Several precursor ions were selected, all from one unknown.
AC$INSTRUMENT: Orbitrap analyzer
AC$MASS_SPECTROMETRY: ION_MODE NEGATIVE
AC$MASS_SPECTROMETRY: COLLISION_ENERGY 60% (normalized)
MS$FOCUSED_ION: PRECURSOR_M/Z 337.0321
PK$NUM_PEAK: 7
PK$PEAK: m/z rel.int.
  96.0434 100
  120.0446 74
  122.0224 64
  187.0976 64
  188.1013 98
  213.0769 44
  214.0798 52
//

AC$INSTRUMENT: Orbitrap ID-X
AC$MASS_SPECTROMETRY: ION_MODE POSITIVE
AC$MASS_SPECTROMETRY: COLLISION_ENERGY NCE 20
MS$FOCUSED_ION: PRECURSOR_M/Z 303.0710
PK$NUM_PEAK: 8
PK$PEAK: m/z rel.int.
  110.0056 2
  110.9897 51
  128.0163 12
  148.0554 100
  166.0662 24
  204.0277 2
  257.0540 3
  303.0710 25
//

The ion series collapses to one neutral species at 302.0627 from 337.0321 as [M+Cl]-; 302.0637 from 303.0710 as [M+H]+.
Formula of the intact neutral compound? C14H11FN4OS. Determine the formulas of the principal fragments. from the [M+Cl]- precursor, 122.0224 C4H2N4O-; 96.0434 C3H4N4-. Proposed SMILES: c1(CNC(=O)c2cccs2)cn(-c2ccc(F)cc2)nn1.
